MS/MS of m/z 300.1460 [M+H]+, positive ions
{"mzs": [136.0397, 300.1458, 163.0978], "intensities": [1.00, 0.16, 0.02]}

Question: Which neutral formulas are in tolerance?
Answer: C12H26FNO2S2 (-0.6 ppm), C15H17N5O2 (+1.7 ppm), C12H23F2NO3S (+6.9 ppm); 26 CHNOPSFCl formulas within 10 ppm
Question: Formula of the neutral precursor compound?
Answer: C15H17N5O2
Question: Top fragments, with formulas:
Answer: 136.0397 C7H6NO2+
Question: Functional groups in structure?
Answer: amide; pyridine; piperazine; pyrimidine
Question: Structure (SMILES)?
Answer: Cn1cc(C(=O)N2CCN(c3ncccn3)CC2)ccc1=O
Question: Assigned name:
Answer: 1-methyl-5-[4-(pyrimidin-2-yl)piperazine-1-carbonyl]-1,2-dihydropyridin-2-one
Question: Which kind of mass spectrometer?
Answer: Bruker timsTOF Pro 2
Question: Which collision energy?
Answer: 20 eV
Question: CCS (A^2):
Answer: 170.9
